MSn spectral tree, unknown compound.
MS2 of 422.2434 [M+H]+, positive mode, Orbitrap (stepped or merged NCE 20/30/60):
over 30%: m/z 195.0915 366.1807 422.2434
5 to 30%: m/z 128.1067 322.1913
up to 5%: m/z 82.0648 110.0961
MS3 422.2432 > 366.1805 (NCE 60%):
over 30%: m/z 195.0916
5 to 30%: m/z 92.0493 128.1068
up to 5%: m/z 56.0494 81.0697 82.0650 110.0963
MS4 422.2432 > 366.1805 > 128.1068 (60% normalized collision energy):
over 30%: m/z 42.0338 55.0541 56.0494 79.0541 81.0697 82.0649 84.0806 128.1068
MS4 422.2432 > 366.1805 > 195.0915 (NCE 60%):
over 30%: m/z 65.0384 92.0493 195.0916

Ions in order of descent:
C25H32N3O3+ -(C4H8)-> C21H24N3O3+ -(C14H10N2O2)-> C7H14NO+
C25H32N3O3+ -(C4H8)-> C21H24N3O3+ -(C8H13NO3)-> C13H11N2+
FORMULA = C25H31N3O3
SMILES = CC(C)(C)OC(=O)N1CCC(C(CO)n2c(-c3ccccc3)nc3ccccc32)CC1
